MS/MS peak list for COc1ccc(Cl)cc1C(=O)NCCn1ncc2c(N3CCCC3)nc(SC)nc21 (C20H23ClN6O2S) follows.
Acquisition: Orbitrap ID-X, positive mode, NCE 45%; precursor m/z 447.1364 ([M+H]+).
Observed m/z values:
strong (>30%): 169.0046 [C8H6ClO2+] 212.0469 [C10H11ClNO2+] 236.0961 [C10H14N5S+]
medium (5-30%): 262.1118 [C12H16N5S+]
weak (<5%): 168.0207 [C8H7ClNO+] 447.1353 [C20H24ClN6O2S+]
